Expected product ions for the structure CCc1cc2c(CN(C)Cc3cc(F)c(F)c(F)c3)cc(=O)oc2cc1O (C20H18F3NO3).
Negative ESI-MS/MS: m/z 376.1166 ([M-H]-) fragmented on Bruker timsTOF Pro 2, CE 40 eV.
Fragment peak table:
#mz,int (%),label
376.118,14,C20H17F3NO3-
230.083,12,C13H12NO3-
216.067,8,C12H10NO3-
203.071,100,C12H11O3-
202.064,30,
188.048,18,
187.040,2,C11H7O3-
174.069,15,C11H10O2-
160.053,19,C10H8O2-
159.081,3,C11H11O-
145.030,3,C9H5O2-
137.060,3,
CCS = 188.6
